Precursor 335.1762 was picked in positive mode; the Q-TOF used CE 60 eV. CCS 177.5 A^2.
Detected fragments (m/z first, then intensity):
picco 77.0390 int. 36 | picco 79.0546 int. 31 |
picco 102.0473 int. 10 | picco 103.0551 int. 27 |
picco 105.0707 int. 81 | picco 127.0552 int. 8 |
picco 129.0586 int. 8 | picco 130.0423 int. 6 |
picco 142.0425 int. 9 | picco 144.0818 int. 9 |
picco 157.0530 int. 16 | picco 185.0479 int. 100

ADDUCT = [M+H]+
CANDIDATE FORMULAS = C21H22N2O2 (+2.4 ppm), C13H23F5N2O2 (+2.9 ppm), C14H27N2O5P (+9.5 ppm); 40 CHNOPSFCl formulas within 10 ppm
FORMULA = C21H22N2O2
PRECURSOR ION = C21H23N2O2+
SMILES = c1(-c2c[nH]cc2C(=O)N(C)CCc2ccccc2)ccccc1OC
